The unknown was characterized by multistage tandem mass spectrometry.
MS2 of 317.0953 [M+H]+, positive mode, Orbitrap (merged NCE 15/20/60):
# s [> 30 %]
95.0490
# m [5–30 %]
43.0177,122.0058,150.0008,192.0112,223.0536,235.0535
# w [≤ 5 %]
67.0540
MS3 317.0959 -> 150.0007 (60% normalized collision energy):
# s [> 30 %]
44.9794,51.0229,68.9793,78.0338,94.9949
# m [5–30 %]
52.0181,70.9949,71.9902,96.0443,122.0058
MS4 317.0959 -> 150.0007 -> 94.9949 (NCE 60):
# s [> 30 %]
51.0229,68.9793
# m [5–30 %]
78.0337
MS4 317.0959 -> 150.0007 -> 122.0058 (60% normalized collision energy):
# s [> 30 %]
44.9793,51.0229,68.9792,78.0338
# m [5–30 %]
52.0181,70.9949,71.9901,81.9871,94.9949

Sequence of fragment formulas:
C16H17N2O3S+ -(C9H13NO2)-> C7H4NOS+ -(C2HNO)-> C5H3S+
C16H17N2O3S+ -(C9H13NO2)-> C7H4NOS+ -(CO)-> C6H4NS+
formula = C16H16N2O3S
smiles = Cc1ccc(CN(C)C(=O)c2c(-c3cccs3)noc2C)o1
